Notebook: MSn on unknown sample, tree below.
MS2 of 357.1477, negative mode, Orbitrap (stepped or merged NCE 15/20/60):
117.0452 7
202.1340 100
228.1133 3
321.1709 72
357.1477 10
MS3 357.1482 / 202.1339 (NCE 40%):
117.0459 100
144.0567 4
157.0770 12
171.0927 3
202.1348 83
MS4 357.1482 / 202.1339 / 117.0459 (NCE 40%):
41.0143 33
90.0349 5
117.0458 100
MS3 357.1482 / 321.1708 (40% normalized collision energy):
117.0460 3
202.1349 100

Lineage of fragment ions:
C19H22ClN4O-, minus C7H6ClNO gives C12H16N3-, minus C5H11N gives C7H5N2-
C19H22ClN4O-, minus ClH gives C19H21N4O-
Determine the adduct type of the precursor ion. [M+Cl]-
Give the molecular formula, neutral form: C19H22N4O
Please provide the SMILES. CCC(C)C(NC(=O)Nc1ccccc1)c1nc2ccccc2[nH]1
